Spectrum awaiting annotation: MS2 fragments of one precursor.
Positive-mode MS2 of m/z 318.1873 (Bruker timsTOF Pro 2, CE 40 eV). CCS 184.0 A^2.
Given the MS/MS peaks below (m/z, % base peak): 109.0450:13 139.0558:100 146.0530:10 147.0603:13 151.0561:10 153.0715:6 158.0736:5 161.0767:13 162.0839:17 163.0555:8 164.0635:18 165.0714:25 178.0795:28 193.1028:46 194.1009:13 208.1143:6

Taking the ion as [M+H-H2O]+, the neutral mass is 318.1873 + 17.0033 = 335.1906 Da.
Within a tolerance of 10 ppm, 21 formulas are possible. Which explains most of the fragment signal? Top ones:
C19H26FNO3 +2.7 ppm, 96%
C14H27ClFN5O +5.3 ppm, 68%
C13H27FN5O2P +5.8 ppm, 86%
C22H25NO2 +6.1 ppm, 73%
C12H23F2N7O2 +7.3 ppm, 86%
We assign C19H26FNO3, which fits the MS/MS peaks best (+2.7 ppm; RDBE = 7).
Peak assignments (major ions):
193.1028 C12H14FO+, loss of C7H11NO
178.0795 C11H11FO+, loss of C8H14NO
165.0714 C10H10FO+, loss of C9H15NO
164.0635 C10H9FO+, loss of C9H16NO
162.0839 C11H11F+, loss of C8H14NO2
161.0767 C11H10F+, loss of C8H15NO2
147.0603 C10H8F+, loss of C9H17NO2
139.0558 C8H8FO+, loss of C11H17NO
109.0450 C7H6F+, loss of C12H19NO2; fluorobenzyl
Fragmentation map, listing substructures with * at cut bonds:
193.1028 *CCC(CC*)c1cccc(OC)c1F
139.0558 *C(*)c1cccc(OC)c1F
This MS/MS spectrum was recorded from COc1cccc(C2CCN(C(=O)CC(C)(O)C3CC3)CC2)c1F, which has the formula C19H26FNO3.
